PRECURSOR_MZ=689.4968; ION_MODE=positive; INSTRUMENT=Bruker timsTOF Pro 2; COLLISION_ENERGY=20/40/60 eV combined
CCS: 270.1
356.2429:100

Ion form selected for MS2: [2M+Na]+. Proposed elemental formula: C18H31N5O. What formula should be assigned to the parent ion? C36H62N10NaO2+. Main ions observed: 356.2429 C18H31N5NaO+.
